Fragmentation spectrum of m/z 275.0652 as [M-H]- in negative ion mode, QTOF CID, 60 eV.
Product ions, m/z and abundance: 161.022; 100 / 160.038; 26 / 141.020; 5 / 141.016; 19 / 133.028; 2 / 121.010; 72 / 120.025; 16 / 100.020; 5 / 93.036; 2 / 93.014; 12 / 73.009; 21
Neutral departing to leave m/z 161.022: C4H6N2O2. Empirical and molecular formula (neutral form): C11H11F3N2O3. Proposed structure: CNC(=O)NC(=O)COc1cccc(C(F)(F)F)c1.
